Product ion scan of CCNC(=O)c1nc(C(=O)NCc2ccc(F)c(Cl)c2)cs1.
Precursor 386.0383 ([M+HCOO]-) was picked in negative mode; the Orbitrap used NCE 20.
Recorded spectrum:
340.0317[275] = C14H12ClFN3O2S-; 268.9945[999]; 44.9976[284]
